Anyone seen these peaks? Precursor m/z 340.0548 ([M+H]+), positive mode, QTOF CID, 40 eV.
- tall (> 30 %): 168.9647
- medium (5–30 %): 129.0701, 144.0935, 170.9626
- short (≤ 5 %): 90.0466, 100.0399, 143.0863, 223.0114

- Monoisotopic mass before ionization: 339.0470
- Which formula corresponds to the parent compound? C15H18BrNO3
- For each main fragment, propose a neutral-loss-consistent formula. 168.9647 C7H6Br+; 144.0935 C11H12+
- Candidate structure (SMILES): CC(C(=O)O)C(=O)NC(c1ccc(Br)cc1)C1CCC1
